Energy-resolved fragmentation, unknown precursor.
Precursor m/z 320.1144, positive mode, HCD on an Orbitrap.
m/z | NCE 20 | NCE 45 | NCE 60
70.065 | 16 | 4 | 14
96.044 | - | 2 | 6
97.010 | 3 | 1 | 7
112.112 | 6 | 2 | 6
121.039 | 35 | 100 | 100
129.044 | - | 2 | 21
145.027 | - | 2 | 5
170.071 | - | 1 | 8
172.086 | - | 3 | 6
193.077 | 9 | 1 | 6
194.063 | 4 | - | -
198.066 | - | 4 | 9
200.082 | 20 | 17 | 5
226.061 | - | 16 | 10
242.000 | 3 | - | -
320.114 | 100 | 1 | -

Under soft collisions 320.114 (C17H14N5O2+) leads; under hard collisions 121.039 (C6H5N2O+) leads.
Question: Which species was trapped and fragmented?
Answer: [M+H]+
Question: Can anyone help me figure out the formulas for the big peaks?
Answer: 226.061 C12H8N3O2+, 200.082 C11H10N3O+, 121.039 C6H5N2O+
Question: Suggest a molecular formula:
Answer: C17H13N5O2
Question: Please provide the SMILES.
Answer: Cn1c(C(=O)Nc2cccnc2)cc2c(=O)n3ccccc3nc21
